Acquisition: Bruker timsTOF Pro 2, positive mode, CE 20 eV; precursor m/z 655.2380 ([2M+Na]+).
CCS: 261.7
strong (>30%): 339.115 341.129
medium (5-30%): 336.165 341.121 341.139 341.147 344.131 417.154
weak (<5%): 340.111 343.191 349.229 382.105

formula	C17H20N2O2S
